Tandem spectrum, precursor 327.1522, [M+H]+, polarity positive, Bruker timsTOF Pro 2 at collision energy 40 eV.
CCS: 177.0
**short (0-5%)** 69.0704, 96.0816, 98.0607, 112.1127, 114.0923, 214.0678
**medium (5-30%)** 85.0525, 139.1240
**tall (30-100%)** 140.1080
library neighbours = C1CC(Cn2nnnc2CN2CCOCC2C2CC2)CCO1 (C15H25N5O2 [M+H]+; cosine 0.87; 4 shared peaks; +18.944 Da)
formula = C16H20F2N2O3
rdbe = 7
groups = amide, lactam, benzene ring, aryl fluoride
smiles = C1CCCC(=O)N(CCNC(=O)COc2cc(F)ccc2F)C1
